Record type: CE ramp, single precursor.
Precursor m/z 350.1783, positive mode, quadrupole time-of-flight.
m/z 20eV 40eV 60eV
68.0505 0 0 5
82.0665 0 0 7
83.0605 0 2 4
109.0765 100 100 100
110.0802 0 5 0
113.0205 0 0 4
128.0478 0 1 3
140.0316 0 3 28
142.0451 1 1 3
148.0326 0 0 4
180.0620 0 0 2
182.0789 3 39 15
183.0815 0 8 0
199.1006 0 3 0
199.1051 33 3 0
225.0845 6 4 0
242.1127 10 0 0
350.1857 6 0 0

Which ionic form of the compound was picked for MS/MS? [M+H]+
Major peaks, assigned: 242.1127 C11H14F2N3O+, 199.1051 C10H13F2N2+, 182.0789 C10H10F2N+, 140.0316 C7H4F2N+, 109.0765 C6H9N2+
Elemental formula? C17H21F2N5O
Connectivity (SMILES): CC(NC(=O)NC1CCN(c2ccc(F)cc2F)C1)c1cnn(C)c1
